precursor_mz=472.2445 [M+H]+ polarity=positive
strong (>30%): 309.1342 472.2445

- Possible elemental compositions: C26H29N7O2 (-2.2 ppm), C20H34ClN7O4 (+2.4 ppm), C20H42ClN3O3S2 (+3.4 ppm), C26H34FN3O2S (+3.5 ppm), C18H35F6N3O2S (+3.8 ppm); 68 CHNOPSFCl formulas within 5 ppm
- Which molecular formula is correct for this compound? C26H29N7O2
- What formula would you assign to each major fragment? 309.1342 C17H17N4O2+
- Moieties: amide, benzene ring, pyridine, piperazine
- In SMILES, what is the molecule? Cc1cc(C)cc(-n2ccn3c(CCCC(=O)N4CCN(c5ccccn5)CC4)nnc3c2=O)c1
- MS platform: Orbitrap ID-X
- CE: NCE 20%
